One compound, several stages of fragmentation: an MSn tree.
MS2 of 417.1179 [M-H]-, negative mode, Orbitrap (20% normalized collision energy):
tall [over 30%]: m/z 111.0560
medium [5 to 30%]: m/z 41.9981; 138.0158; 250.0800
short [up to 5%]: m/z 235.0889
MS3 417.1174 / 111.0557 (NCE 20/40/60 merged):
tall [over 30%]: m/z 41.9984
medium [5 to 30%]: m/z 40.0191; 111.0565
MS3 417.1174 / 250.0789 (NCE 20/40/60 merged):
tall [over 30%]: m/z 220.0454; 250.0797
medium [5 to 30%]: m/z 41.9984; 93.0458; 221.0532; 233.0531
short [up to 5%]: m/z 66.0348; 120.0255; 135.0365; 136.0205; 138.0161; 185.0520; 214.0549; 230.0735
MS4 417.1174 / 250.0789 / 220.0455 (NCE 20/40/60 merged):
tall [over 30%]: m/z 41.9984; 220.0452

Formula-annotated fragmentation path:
C20H16F3N4O3-, minus C15H9F3N2O2 gives C5H7N2O-
1. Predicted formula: C20H17F3N4O3
2. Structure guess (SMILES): COc1ccc(NC(=O)N2CCCC2c2nc(-c3ccc(F)cc3F)no2)cc1F
